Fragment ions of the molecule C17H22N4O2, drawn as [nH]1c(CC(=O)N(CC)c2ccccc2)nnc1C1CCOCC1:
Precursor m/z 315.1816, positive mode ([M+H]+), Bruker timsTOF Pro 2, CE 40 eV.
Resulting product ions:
ms2:
  83.048: 11  # C5H7O+
  93.058: 25  # C6H7N+
  94.066: 37  # C6H8N+
  120.081: 4  # C8H10N+
  122.072: 100  # C6H8N3+
  122.097: 47  # C8H12N+
  135.079: 5
  136.086: 14  # C7H10N3+
  166.098: 75  # C8H12N3O+
  176.082: 10  # C9H10N3O+
  194.093: 26  # C9H12N3O2+
